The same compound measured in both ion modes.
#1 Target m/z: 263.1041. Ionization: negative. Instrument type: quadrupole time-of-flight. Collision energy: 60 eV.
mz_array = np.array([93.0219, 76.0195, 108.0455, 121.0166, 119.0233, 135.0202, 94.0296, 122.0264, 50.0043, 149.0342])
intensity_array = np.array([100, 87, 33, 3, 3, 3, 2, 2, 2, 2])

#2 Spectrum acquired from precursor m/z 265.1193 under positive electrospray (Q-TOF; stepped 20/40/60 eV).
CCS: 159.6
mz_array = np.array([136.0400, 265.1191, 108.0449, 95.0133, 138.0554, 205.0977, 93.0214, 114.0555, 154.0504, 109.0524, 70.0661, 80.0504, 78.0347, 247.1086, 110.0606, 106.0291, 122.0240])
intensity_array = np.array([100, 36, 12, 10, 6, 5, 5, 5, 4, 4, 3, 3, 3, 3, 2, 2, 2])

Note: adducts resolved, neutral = 264.1114 from 263.1041 as [M-H]-; 264.1120 from 265.1193 as [M+H]+.
Question: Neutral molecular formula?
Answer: C13H16N2O4
Question: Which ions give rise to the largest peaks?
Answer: from the [M-H]- precursor, 108.0455 C6H6NO-, 93.0219 C5H3NO-, 76.0195 C5H2N-
Question: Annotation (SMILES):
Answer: C1CCN(C(=O)c2ccc(OC)nc2)C1CC(=O)O
